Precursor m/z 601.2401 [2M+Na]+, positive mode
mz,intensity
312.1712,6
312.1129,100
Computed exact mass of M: 289.1249. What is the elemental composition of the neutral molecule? C15H19N3OS. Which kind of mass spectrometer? Bruker timsTOF Pro 2. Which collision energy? 40 eV. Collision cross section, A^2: 235.9.
